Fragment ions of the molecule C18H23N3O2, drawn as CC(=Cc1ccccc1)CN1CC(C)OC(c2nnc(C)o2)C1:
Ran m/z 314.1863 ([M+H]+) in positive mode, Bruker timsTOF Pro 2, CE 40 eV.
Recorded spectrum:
# mz, INTENSITY %
131.086, 100
129.070, 11
116.062, 11
115.055, 4
91.055, 52
CCS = 186.3
